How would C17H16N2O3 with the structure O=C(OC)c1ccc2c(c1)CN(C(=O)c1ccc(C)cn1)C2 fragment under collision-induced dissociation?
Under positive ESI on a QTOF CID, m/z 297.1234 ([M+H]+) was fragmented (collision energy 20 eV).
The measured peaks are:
strong (>30%): 297.124 120.045 92.050
medium (5-30%): 179.071 176.071
weak (<5%): 119.061
